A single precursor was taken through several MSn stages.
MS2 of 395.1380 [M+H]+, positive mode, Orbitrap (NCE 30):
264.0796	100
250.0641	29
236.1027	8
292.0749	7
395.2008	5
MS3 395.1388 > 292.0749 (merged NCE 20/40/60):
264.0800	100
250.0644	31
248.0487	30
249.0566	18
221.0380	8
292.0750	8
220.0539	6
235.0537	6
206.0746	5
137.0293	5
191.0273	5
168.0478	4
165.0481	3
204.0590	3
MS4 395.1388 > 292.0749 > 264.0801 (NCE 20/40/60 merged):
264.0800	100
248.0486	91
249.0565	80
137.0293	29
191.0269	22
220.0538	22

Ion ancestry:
C17H23N4O5S+ -(C4H9NO2)-> C13H14N3O3S+ -(CO)-> C12H14N3O2S+
Which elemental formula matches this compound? C17H22N4O5S
SMILES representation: CCOC(=O)CNC(=O)CSc1c(CC)cnc2c1c(=O)n(C)c(=O)n2C
